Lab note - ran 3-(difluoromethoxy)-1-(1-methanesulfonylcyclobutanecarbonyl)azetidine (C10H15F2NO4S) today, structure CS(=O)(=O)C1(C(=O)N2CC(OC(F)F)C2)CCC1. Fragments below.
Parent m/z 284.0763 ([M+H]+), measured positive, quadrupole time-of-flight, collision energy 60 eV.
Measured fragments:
<pre>
{"mz": 67.0418, "int": 0.08}
{"mz": 67.0568, "int": 0.06}
{"mz": 71.0500, "int": 1.00}
{"mz": 73.0454, "int": 0.07}
{"mz": 77.0387, "int": 0.15}
{"mz": 78.0342, "int": 0.09}
{"mz": 80.0501, "int": 0.25}
{"mz": 81.0010, "int": 0.22}
{"mz": 81.0346, "int": 0.10}
{"mz": 82.0294, "int": 0.09}
{"mz": 82.0661, "int": 0.31}
{"mz": 83.0500, "int": 0.15}
{"mz": 92.0498, "int": 0.08}
{"mz": 94.0660, "int": 0.18}
{"mz": 106.0653, "int": 0.06}
{"mz": 107.0736, "int": 0.06}
{"mz": 108.0812, "int": 0.44}
{"mz": 110.0615, "int": 0.44}
{"mz": 122.0614, "int": 0.06}
{"mz": 176.0874, "int": 0.06}
</pre>
Ion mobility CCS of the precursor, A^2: 156.6
